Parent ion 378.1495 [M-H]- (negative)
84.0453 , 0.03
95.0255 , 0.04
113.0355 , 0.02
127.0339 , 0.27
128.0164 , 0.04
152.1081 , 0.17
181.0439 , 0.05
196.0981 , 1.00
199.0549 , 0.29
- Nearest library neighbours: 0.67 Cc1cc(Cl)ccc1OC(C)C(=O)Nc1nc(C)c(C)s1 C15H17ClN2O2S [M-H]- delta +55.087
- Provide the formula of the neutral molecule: C18H25N3O4S
- Main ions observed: 199.0549 C8H11N2O2S-, 196.0981 C10H14NO3-, 181.0439 C8H9N2OS-, 152.1081 C9H14NO-, 127.0339 C5H7N2S-
- Suggested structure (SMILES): Cc1nc(NC(=O)C(C)OC(=O)C2CCN(C(=O)C3CC3)CC2)sc1C
- MS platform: Bruker timsTOF Pro 2
- CE: 40 eV
- Collision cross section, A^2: 193.3
